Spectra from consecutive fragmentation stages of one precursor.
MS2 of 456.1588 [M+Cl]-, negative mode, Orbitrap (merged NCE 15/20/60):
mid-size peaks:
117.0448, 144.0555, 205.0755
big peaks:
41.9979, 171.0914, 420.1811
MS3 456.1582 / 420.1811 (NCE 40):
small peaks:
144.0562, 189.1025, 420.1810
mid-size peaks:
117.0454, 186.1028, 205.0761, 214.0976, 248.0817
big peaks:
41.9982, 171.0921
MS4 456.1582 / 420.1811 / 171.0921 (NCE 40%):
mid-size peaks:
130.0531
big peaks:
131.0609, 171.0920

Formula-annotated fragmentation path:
C26H23ClN5O-, minus ClH gives C26H22N5O-, minus C15H11N3O gives C11H11N2-
formula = C26H23N5O
smiles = c1(C(=O)NC(c2nc3ccccc3[nH]2)C(C)C)cc(-c2cccnc2)nc2ccccc12
